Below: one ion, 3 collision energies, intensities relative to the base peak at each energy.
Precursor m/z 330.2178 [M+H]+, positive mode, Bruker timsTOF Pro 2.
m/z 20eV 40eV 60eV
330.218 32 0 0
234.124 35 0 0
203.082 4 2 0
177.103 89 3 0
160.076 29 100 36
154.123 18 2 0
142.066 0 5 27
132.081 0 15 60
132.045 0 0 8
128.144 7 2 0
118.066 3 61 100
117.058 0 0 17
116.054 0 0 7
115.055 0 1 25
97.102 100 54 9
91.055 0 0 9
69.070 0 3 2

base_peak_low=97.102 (C7H13+); base_peak_high=118.066 (C8H8N+)
Give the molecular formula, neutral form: C19H27N3O2. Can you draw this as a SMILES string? CN(C(=O)NCC1CC(=O)Nc2ccccc21)C1CCCCCC1.
